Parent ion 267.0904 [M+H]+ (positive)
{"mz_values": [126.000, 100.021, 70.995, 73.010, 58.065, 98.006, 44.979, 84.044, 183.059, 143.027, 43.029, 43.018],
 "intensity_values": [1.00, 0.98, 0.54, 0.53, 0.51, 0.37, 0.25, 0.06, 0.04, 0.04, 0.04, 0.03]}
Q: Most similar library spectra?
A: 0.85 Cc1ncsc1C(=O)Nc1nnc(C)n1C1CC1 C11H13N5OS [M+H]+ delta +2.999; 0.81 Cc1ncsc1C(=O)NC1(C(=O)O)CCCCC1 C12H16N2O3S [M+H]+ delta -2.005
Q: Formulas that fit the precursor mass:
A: C8H12F2N4O4 (+1.7 ppm), C11H14N4O2S (-2.3 ppm), C6H14F4N4OS (+2.6 ppm), C11H20ClO3P (-2.8 ppm), C9H8F2N8 (-3.3 ppm); 14 CHNOPSFCl formulas within 5 ppm
Q: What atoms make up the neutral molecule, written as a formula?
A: C11H14N4O2S
Q: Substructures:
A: amide; thiazole
Q: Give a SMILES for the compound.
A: Cc1nc(C(C)(C)NC(=O)c2scnc2C)no1
Q: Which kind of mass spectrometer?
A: Orbitrap ID-X
Q: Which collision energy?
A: NCE 60
